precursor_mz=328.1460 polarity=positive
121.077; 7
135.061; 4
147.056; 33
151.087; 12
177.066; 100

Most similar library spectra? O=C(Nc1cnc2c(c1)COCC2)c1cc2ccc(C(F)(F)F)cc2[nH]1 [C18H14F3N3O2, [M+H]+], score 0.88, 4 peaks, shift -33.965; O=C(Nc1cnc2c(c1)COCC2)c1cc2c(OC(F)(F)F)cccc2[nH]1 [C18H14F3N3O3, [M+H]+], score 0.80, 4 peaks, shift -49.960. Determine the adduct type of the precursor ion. [M+H]+. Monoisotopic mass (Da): 327.1383. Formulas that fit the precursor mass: C10H20ClF2N7O (+0.4 ppm), C18H18FN3O2 (+1.3 ppm), C11H26N3O4PS (+1.7 ppm); 40 CHNOPSFCl formulas within 10 ppm. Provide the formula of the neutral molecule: C18H18FN3O2. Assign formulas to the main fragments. 177.066 C9H9N2O2+, 147.056 C8H7N2O+, 135.061 C9H8F+. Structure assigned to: 3-[(1R)-5-fluoro-2,3-dihydro-1H-inden-1-yl]-1-{5H,7H,8H-pyrano[4,3-b]pyridin-3-yl}urea. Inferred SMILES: O=C(Nc1cnc2c(c1)COCC2)NC1CCc2cc(F)ccc21. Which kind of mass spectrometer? Bruker timsTOF Pro 2. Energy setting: 40 eV. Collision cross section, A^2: 181.8.
